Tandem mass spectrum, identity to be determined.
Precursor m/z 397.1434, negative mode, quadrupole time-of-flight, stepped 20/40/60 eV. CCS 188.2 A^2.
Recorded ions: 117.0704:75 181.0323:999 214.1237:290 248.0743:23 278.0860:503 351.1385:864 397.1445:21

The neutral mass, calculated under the [M+HCOO]- assumption, is 397.1434 - 44.9982 = 352.1452 Da.
70 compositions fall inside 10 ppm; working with C17H24N2O4S (-1.4 ppm; RDBE 7).
Taking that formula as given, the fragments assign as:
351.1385 C17H23N2O4S-, loss of formic acid from the adduct (CH2O2)
278.0860 C14H16NO3S-, loss of C4H9NO3
181.0323 C9H9O2S-, loss of C9H16N2O4
117.0704 C9H9-, loss of C9H16N2O6S
Parts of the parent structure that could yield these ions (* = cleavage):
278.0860 *C1(O)CCCN(S(=O)(=O)c2ccc(C3CC3)cc2)C1
181.0323 *S(=O)(=O)c1ccc(C2CC2)cc1
117.0704 *c1ccc(C2CC2)cc1
Identified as 2-[1-(4-cyclopropylbenzenesulfonyl)-3-hydroxypiperidin-3-yl]-N-methylacetamide (C17H24N2O4S); SMILES: CNC(=O)CC1(O)CCCN(S(=O)(=O)c2ccc(C3CC3)cc2)C1
